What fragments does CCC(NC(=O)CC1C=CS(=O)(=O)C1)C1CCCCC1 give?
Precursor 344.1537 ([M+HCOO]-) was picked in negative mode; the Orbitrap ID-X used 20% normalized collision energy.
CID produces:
| m/z | rel. int. |
|---|---|
| 44.9977 | 100 |
| 234.1857 | 24 |
| 298.1477 | 19 |
